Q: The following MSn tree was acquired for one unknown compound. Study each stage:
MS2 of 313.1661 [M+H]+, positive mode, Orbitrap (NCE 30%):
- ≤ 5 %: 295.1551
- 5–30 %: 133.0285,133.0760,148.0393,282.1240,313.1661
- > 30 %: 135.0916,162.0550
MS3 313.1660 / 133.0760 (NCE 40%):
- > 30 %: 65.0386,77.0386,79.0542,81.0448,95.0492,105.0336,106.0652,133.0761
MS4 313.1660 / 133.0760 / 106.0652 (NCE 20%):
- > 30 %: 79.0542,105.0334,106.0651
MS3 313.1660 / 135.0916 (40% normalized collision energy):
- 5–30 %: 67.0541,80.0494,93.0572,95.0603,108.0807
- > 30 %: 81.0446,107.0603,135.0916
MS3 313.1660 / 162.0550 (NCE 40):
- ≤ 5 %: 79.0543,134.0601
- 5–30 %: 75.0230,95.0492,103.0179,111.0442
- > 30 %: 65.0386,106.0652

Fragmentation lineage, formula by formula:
C17H21N4O2+, minus C9H12N2O2 gives C8H9N2+, minus CHN gives C7H8N+
C17H21N4O2+, minus C9H10N2O2 gives C8H11N2+
C17H21N4O2+, minus C8H13N3 gives C9H8NO2+
Question: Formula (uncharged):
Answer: C17H20N4O2
Question: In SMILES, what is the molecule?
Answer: CNC(=O)c1cccc(C(=O)N2CCCCC2c2ccn[nH]2)c1
